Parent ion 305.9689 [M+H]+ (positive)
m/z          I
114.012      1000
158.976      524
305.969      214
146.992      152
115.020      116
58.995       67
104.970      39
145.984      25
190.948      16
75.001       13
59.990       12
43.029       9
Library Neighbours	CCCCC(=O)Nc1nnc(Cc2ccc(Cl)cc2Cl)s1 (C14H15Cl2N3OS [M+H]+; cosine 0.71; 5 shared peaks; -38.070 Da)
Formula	C10H9Cl2N3S2
Precursor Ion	C10H10Cl2N3S2+
Smiles	n1nc(CSCc2ccc(Cl)cc2Cl)sc1N
Instrument	Orbitrap ID-X
Collision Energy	NCE 30
